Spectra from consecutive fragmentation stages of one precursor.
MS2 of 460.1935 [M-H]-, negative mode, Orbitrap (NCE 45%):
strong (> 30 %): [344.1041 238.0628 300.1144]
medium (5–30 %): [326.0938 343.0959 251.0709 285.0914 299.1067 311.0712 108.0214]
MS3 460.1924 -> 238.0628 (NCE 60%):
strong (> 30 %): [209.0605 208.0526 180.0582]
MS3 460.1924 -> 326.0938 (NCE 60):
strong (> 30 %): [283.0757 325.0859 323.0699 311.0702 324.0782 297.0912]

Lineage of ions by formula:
C28H27FNO4- -(C13H17FNO)-> C15H10O3-
C28H27FNO4- -(C6H13FNO)-> C22H14O3-
What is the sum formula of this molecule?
C28H28FNO4
What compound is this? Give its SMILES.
CC1=C(c2cccc(O)c2)C(c2ccc(OCCN3CC(CF)C3)cc2)Oc2ccc(O)cc21
